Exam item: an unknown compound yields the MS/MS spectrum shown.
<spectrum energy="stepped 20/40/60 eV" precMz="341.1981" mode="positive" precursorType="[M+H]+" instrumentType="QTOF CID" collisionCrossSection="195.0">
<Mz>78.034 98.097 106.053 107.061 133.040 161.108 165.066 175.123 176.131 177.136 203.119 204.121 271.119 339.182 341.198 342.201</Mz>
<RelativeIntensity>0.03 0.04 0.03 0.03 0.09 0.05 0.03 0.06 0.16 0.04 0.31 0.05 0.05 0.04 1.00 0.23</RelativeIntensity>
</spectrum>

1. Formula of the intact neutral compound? C19H24N4O2
2. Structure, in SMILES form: COc1ncc(C)cc1NC(=O)c1ccc(N2CCC(C)CC2)nc1
3. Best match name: N-(2-methoxy-5-methylpyridin-3-yl)-6-(4-methylpiperidin-1-yl)pyridine-3-carboxamide
